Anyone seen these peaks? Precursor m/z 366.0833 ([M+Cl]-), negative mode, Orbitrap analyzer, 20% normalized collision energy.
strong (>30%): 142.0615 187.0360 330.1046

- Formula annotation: C12H21N5O2S2
- What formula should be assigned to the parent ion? C12H21ClN5O2S2-
- What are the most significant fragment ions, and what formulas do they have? 142.0615 C5H8N3O2-
- Class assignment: Organoheterocyclic compounds > Azoles > Thiazoles
- In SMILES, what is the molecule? CNC(=C[N+](=O)[O-])NCCSCc1csc(CN(C)C)n1
- What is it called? Axid Ar
